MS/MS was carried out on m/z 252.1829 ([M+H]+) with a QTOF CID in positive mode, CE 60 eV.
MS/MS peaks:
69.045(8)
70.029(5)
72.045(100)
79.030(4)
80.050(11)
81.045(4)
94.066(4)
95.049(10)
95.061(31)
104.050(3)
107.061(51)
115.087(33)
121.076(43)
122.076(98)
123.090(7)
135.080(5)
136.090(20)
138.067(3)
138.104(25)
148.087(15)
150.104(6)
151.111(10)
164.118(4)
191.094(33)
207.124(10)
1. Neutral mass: 251.1746
2. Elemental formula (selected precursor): C12H22N5O+
3. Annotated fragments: 121.076 C7H9N2+; 107.061 C6H7N2+; 72.045 C3H6NO+
4. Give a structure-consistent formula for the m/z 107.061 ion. C6H7N2+
5. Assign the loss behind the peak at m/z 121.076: C5H13N3O
6. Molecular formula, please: C12H21N5O
7. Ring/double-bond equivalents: 5
8. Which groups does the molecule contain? urea, pyrimidine
9. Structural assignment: CC(C)c1nccc(NCCNC(=O)N(C)C)n1
